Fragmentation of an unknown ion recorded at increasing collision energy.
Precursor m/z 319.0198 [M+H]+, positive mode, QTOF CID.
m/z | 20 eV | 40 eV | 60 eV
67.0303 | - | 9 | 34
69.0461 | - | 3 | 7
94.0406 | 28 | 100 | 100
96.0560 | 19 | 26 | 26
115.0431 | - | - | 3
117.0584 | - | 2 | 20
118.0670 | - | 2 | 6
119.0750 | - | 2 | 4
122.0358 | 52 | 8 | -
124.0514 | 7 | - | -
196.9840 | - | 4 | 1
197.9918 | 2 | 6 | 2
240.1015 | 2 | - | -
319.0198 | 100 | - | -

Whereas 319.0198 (C13H12BrN4O+) is the most intense fragment under gentle conditions, 94.0406 (C4H4N3+) prevails under harsh ones.
1. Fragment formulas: 122.0358 C5H4N3O+; 117.0584 C8H7N+; 96.0560 C4H6N3+; 94.0406 C4H4N3+
2. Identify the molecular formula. C13H11BrN4O
3. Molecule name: 3-(5-bromo-2,3-dihydro-1H-indole-1-carbonyl)pyrazin-2-amine
4. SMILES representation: Nc1nccnc1C(=O)N1CCc2cc(Br)ccc21
